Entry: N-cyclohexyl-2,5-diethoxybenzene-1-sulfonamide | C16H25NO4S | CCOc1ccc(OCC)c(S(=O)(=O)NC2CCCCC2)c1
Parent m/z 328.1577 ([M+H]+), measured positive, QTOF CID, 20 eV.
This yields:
137.060/209 (C8H9O2+)
156.996/66
165.092/278 (C10H13O2+)
185.028/999 (C8H9O3S+)
187.023/55
229.054/569 (C10H13O4S+)
231.051/38
246.081/86 (C10H16NO4S+)
